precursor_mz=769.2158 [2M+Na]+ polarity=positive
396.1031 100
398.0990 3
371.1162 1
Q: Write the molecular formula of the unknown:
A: C15H23N3O4S2
Q: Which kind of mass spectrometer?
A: Bruker timsTOF Pro 2
Q: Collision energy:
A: stepped 20/40/60 eV
Q: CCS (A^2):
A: 270.2
